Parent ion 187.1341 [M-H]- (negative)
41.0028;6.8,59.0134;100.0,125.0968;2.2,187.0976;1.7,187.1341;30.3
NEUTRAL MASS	188.1412
FORMULA	C10H20O3
DIAGNOSTIC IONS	59.0134 = acetate or sugar cross-ring ion
NP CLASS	Fatty acids; Fatty Acids and Conjugates; Hydroxy fatty acids
NAME	3-hydroxydecanoic acid
SMILES	OC(=O)CC(O)CCCCCCC
REPORTED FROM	Apis mellifera
INSTRUMENT	Orbitrap ID-X
COLLISION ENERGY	NCE 20/30/60 merged
